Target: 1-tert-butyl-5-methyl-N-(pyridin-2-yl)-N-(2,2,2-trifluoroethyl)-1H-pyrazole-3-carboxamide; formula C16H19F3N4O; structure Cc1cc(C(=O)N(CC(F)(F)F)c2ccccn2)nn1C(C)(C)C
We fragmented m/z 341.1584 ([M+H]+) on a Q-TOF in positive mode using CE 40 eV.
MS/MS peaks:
MZ | Abundance | Annotation
---: | ---: | ---:
109.040 | 1000 | C5H5N2O+
177.064 | 248 | C7H8F3N2+
190.059 | 53 | C7H7F3N3+
